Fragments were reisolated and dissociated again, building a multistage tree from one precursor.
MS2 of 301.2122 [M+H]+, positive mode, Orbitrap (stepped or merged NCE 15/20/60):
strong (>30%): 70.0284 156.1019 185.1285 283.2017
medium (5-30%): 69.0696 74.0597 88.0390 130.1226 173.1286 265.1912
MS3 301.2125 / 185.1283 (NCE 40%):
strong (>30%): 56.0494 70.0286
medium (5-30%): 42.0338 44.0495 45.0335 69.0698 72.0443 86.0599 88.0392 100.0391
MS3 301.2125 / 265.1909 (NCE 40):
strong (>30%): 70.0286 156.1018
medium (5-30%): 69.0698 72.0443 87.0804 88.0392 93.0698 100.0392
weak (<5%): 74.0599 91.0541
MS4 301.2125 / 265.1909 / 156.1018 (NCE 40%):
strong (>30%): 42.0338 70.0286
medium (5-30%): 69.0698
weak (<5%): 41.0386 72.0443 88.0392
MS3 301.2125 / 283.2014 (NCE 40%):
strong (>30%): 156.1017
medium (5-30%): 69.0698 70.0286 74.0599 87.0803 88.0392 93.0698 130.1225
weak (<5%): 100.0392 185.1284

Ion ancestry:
C15H29N2O4+, minus C6H12O2 gives C9H17N2O2+
C15H29N2O4+, minus H4O2 gives C15H25N2O2+, minus C7H11N gives C8H14NO2+
C15H29N2O4+, minus H2O gives C15H27N2O3+
1. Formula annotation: C15H28N2O4
2. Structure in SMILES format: CC(C)C1CN(C(=O)NCCC2(O)CCOCC2)CCO1
